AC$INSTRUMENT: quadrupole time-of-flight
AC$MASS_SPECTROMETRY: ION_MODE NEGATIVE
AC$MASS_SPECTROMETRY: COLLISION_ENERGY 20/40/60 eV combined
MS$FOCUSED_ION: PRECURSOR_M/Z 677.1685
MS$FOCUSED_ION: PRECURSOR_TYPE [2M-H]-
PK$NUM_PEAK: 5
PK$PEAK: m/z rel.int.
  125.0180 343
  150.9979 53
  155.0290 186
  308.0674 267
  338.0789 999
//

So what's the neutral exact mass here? 339.0853. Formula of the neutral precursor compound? C15H15F2N3O2S. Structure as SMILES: O=C(NCCc1cc(F)ccc1F)Nc1nc2c(s1)COCC2.
